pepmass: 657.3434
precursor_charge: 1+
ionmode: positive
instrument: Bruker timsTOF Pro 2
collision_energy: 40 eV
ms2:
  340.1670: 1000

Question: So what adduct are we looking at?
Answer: [2M+Na]+
Question: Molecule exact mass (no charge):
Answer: 317.1773
Question: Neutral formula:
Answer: C14H27N3O3S
Question: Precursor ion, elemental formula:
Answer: C28H54N6NaO6S2+
